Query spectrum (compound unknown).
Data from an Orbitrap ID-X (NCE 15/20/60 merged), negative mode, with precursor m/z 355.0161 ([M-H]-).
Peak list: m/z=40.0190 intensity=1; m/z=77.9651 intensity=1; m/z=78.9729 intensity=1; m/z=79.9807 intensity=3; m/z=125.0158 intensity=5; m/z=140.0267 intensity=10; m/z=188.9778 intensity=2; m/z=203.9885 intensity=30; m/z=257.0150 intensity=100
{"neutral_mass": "356.0234", "fragments": "257.0150 C10H10ClN2O2S-; 203.9885 C7H7ClNO2S-; 125.0158 C7H6Cl-", "formula": "C14H13ClN2O5S", "rdbe": "9", "smiles": "Cc1cc(Cl)ccc1S(=O)(=O)N1CCc2onc(C(=O)O)c2C1"}
